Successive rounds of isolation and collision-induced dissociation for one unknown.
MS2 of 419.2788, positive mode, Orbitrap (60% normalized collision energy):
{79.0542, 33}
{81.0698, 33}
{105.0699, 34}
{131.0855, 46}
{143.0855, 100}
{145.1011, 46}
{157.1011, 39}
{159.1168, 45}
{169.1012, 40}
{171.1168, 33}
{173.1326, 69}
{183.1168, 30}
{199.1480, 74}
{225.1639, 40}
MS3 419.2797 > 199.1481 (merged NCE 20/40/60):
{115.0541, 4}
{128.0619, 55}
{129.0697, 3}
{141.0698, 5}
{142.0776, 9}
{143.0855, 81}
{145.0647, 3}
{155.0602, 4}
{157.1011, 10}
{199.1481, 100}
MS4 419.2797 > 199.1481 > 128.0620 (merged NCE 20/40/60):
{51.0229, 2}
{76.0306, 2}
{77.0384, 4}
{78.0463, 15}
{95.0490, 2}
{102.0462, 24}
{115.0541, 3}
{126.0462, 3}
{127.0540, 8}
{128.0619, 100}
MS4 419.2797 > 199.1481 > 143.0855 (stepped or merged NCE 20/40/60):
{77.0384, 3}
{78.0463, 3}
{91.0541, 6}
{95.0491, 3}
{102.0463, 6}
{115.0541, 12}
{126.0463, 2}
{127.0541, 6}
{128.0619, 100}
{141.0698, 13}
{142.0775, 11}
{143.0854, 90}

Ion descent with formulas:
C25H39O5+ -(C10H20O5)-> C15H19+ -(C5H11)-> C10H8+
C25H39O5+ -(C10H20O5)-> C15H19+ -(C4H8)-> C11H11+
Precursor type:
[M+H]+
What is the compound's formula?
C25H38O5
Structural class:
Lactones
Can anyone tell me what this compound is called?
simvastatin
Q: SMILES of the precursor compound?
CCC(C)(C)C(=O)OC1CC(C)C=C2C=CC(C)C(CCC3CC(O)CC(=O)O3)C21
